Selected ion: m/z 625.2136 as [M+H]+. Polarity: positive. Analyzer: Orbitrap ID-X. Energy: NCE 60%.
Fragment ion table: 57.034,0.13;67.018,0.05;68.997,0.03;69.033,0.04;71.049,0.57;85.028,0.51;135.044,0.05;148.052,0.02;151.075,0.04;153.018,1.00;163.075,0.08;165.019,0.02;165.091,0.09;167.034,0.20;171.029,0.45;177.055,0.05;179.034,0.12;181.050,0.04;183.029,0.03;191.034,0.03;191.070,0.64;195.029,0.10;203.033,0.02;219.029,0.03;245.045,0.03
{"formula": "C29H36O15", "smiles": "COc1ccc(C=CC(=O)c2c(O)cc(OC3OC(COC4OC(C)C(O)C(O)C4O)C(O)C(O)C3O)cc2OC)cc1O", "name": "Hesperidin methylchalcone"}
